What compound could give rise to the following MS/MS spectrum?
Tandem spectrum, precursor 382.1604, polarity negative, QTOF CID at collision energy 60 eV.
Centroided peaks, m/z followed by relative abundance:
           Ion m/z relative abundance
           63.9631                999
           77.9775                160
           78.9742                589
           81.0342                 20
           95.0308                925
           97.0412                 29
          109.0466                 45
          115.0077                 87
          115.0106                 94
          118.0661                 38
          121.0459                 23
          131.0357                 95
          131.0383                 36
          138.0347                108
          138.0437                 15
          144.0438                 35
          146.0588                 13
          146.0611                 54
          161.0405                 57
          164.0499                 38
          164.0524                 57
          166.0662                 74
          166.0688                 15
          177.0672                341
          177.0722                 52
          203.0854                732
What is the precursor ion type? [M-H]-
Molecule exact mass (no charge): 383.1679
Formula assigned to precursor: C18H25FN3O3S-
Main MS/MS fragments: 203.0854 C8H15N2O2S-; 166.0662 C12H8N-; 164.0524 C9H7FNO-; 146.0611 C9H8NO-; 95.0308 C6H4F-; 78.9742 HNO2S-; 77.9775 CH2O2S-; 63.9631 O2S-
Note: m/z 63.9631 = O2S-
Loss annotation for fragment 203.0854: C10H10FNO
Formula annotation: C18H26FN3O3S
Index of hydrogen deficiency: 7
Detected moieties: amide, sulfonamide, benzene ring, piperidine, aryl fluoride
2D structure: O=C(c1ccccc1F)N1CCC(NS(=O)(=O)N2CCCCCC2)CC1
Title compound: N-[1-(2-fluorobenzoyl)piperidin-4-yl]azepane-1-sulfonamide
